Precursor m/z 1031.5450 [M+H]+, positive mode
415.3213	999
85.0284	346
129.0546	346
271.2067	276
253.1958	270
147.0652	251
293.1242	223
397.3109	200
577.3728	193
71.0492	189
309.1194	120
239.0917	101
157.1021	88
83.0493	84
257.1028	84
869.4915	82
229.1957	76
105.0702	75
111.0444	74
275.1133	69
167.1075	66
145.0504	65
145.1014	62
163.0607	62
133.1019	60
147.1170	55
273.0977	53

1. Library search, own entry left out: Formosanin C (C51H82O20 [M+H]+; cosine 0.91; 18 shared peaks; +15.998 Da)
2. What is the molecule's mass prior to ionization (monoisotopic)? 1030.5349
3. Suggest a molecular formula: C51H82O21
4. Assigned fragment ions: 577.3728 C33H53O8+, 147.0652 C6H11O4+, 129.0546 C6H9O3+, 85.0284 C4H5O2+, 71.0492 C4H7O+
5. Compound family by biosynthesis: Terpenoids; Steroids; Furostane steroids
6. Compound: Pseudoprotodioscin
7. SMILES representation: CC1=C(CCC(C)COC2OC(CO)C(O)C(O)C2O)OC2CC3C4CC=C5CC(OC6OC(CO)C(OC7OC(C)C(O)C(O)C7O)C(O)C6OC6OC(C)C(O)C(O)C6O)CCC5(C)C4CCC3(C)C12
8. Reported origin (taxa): Smilax china, Dioscorea panthaica, Smilax stans, Asparagus cochinchinensis, among others
9. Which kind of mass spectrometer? Orbitrap ID-X
10. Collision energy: merged NCE 15/20/60
